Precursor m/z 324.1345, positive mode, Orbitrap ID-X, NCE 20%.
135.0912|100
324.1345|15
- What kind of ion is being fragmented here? [M+H]+
- Formula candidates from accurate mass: C18H17N3O3 (+0.7 ppm), C10H18F5N3O3 (+1.2 ppm), C12H23Cl2N5O (-2.3 ppm), C13H18ClN7O (+3.4 ppm), C13H26ClN3S2 (+4.8 ppm); 23 CHNOPSFCl formulas within 5 ppm
- So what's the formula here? C18H17N3O3
- Notes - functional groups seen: amide; benzene ring; pyrazole
- Structure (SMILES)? Cn1nc(CNC(=O)c2cc(=O)c3ccccc3o2)cc1C1CC1
